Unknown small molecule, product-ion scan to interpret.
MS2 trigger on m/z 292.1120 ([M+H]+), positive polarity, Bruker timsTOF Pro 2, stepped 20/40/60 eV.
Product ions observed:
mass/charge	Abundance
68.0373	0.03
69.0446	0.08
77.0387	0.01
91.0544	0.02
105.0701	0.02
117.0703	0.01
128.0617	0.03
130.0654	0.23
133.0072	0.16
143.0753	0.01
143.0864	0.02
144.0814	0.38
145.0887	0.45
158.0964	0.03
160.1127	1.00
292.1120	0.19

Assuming [M+H]+, what neutral mass results? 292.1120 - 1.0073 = 291.1047 Da.
10 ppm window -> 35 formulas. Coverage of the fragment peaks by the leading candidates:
C14H14F5N +0.3 ppm, 95%
C14H17N3O2S +2.0 ppm, 100%
C9H12F3N7O -2.8 ppm, 93%
C15H18NO3P +7.9 ppm, 95%
C14H14FN3O3 +9.6 ppm, 93%
In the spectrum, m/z 69.0446 is attributed to C3H5N2+ from C14H17N3O2S, which C14H14F5N cannot reproduce.
Formula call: C14H17N3O2S | +2.0 ppm | RDBE 8
Diagnostic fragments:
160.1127 C11H14N+, loss of C3H4N2O2S
158.0964 C11H12N+, loss of C3H6N2O2S
145.0887 C10H11N+, loss of C4H7N2O2S
144.0814 C10H10N+, loss of C4H8N2O2S
133.0072 C3H5N2O2S+, loss of C11H13N
130.0654 C9H8N+, loss of C5H10N2O2S
69.0446 C3H5N2+, loss of C11H13NO2S
Pieces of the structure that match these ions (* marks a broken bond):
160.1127 *N1CCCc2c(C)cc(C)cc21
158.0964 *N1CCCc2c(C)cc(C)cc21
133.0072 *S(=O)(=O)c1cn[nH]c1
69.0446 *c1cn[nH]c1
Record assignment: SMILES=Cc1cc(C)c2c(c1)N(S(=O)(=O)c1cn[nH]c1)CCC2; formula=C14H17N3O2S
